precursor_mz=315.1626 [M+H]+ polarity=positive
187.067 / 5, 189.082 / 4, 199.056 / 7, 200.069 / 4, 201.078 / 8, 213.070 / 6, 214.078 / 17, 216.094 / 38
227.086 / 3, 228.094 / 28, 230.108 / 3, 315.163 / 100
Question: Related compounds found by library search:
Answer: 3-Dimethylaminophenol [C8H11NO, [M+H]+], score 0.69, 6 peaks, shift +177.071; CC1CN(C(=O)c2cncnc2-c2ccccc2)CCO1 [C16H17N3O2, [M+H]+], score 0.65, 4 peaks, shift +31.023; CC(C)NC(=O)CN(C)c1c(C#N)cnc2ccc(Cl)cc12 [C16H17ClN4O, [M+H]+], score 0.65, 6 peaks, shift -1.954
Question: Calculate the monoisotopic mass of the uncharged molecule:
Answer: 314.1543
Question: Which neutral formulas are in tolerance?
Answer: C14H20F2N4O2 (-0.3 ppm), C11H27ClN4O2S (+3.2 ppm), C17H19FN4O (+3.3 ppm), C12H26O9 (-7.5 ppm); 34 CHNOPSFCl formulas within 10 ppm
Question: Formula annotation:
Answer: C17H19FN4O
Question: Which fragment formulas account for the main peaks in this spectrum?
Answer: 228.094 C13H11FN3+; 216.094 C12H11FN3+; 214.078 C12H9FN3+; 189.082 C11H10FN2+; 187.067 C11H8FN2+
Question: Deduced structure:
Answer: CC(C)NC(=O)CN(C)c1c(C#N)cnc2c(C)cc(F)cc12
Question: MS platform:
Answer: Bruker timsTOF Pro 2
Question: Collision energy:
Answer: stepped 20/40/60 eV
Question: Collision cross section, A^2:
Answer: 176.3
